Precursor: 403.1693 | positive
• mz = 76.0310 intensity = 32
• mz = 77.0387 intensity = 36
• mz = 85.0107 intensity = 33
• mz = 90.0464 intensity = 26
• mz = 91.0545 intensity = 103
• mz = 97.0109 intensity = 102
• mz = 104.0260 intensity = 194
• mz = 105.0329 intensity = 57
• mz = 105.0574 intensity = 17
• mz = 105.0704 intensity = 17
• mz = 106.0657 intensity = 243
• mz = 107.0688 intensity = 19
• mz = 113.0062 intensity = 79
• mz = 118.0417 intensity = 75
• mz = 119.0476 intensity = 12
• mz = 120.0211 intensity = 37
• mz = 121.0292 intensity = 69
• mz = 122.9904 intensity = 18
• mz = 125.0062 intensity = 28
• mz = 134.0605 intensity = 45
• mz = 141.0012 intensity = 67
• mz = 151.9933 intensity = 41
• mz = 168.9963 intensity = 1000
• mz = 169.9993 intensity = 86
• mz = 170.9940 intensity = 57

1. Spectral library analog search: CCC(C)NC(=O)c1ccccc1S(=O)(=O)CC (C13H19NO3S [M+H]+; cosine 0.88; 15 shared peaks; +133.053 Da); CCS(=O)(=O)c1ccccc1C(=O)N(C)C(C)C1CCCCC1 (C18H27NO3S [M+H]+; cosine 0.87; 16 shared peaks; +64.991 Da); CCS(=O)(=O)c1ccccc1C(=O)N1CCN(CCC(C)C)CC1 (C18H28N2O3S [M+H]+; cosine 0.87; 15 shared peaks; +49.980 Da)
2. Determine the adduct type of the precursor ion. [M+H]+
3. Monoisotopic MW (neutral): 402.1613
4. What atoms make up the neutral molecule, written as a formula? C21H26N2O4S
5. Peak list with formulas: 168.9963 C7H5O3S+, 106.0657 C7H8N+, 104.0260 C7H4O+, 97.0109 C5H5S+, 91.0545 C7H7+
6. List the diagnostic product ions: 91.0545 = benzyl/tropylium, 77.0387 = phenyl
7. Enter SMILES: CCC(C)NC(=O)c1ccc(CNC(=O)c2ccccc2S(=O)(=O)CC)cc1
8. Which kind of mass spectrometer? Bruker timsTOF Pro 2
9. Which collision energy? 60 eV
10. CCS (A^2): 190.9
